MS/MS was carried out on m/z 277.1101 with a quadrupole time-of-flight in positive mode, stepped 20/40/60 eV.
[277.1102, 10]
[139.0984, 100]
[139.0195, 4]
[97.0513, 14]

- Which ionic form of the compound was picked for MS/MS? [M+H]+
- What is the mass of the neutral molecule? 276.1023
- What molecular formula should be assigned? C13H13FN4O2
- Can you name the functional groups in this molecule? amide; phenol; benzene ring; aryl fluoride
- Compound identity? 2-fluoro-6-hydroxy-N-{5H,6H,7H,8H-[1,2,4]triazolo[4,3-a]pyridin-3-yl}benzamide
- Identify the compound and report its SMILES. O=C(Nc1nnc2n1CCCC2)c1c(O)cccc1F
